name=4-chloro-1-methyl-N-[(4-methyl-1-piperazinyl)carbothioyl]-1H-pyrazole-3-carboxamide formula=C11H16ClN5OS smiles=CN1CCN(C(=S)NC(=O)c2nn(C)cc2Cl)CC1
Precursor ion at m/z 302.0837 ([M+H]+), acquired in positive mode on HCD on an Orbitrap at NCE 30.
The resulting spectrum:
#Product m/z	Relative intensity	Annotation
143.0633	100	C6H11N2S+
101.1069	45	C5H13N2+
62.0181	7
143.0004	4	C5H4ClN2O+
161.0108	3
